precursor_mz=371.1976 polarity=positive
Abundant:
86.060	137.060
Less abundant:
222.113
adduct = [M+H]+
neutral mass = 370.1893
formula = C21H26N2O4
smiles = CCNC(=O)COc1ccc(CNC2c3ccccc3CC2O)cc1OC
instrument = Bruker timsTOF Pro 2
collision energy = 40 eV
ccs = 187.8
